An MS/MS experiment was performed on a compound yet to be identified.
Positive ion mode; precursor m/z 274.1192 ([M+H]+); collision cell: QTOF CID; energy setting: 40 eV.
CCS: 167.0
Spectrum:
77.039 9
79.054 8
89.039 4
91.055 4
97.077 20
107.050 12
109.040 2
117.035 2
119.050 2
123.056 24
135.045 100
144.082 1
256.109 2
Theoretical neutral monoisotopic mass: 273.1113. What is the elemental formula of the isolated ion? C14H16N3O3+. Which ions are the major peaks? 135.045 C8H7O2+, 123.056 C6H7N2O+, 107.050 C7H7O+, 97.077 C5H9N2+, 77.039 C6H5+. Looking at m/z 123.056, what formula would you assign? C6H7N2O+. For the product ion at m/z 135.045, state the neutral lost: C6H9N3O. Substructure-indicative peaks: 91.055 = benzyl/tropylium, 77.039 = phenyl. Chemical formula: C14H15N3O3. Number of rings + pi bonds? 9. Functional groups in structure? carboxylic acid, amide, benzene ring, pyrazole. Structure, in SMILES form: Cc1cc(C(=O)NCc2cccc(C(=O)O)c2)n(C)n1.
